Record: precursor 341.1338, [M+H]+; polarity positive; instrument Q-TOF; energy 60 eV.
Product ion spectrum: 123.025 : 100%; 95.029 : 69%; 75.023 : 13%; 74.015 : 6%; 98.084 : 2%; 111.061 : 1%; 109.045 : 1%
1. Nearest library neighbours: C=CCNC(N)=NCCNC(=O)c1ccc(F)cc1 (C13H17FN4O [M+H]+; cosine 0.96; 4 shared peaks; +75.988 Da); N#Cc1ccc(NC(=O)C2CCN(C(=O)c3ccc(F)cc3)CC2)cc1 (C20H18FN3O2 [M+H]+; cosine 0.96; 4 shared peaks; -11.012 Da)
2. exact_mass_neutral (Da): 340.1257
3. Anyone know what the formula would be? C16H21FN2O3S
4. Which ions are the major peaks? 123.025 C7H4FO+; 95.029 C6H4F+; 75.023 C6H3+
5. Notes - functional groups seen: amide; sulfonamide; benzene ring; aryl fluoride
6. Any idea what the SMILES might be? CC1(S(=O)(=O)N2CCCN(C(=O)c3ccccc3F)CC2)CC1
